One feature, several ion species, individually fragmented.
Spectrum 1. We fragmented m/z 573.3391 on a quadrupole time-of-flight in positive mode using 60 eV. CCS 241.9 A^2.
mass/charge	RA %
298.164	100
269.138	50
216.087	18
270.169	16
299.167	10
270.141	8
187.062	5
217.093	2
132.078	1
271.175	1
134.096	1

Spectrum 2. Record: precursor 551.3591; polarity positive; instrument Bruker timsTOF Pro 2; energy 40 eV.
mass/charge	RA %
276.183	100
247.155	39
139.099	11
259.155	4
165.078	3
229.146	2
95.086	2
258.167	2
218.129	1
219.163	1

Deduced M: 275.1749 from 573.3391 as [2M+Na]+, 275.1759 from 551.3591 as [2M+H]+.
Formula	C14H21N5O
Fragments	from the [2M+Na]+ precursor, 298.164 C14H21N5NaO+; 270.169 C13H21N5Na+; 269.138 C13H18N4NaO+; 216.087 C8H11N5NaO+; 187.062 C9H7N4O+
Name	N-{4H,5H,6H,7H-pyrazolo[1,5-a]pyrazin-2-yl}-2-azaspiro[3.4]octane-1-carboxamide
Smiles	O=C(Nc1cc2n(n1)CCNC2)C1NCC12CCCC2
